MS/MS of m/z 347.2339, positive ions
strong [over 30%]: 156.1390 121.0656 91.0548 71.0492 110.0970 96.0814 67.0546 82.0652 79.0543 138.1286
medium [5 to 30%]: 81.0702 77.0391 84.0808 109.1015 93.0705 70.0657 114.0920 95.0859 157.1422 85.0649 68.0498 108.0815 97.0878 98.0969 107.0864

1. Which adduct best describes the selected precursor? [M+H]+
2. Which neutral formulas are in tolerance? C18H35O4P (-1.9 ppm), C20H30N2O3 (+2.8 ppm), C15H31ClN6O (+5.3 ppm); 20 CHNOPSFCl formulas within 10 ppm
3. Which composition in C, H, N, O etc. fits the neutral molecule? C20H30N2O3
4. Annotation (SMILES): COc1cccc(CCCNC(=O)N2CCC(C3CCCO3)CC2)c1
5. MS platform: Bruker timsTOF Pro 2
6. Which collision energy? 60 eV
7. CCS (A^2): 183.5
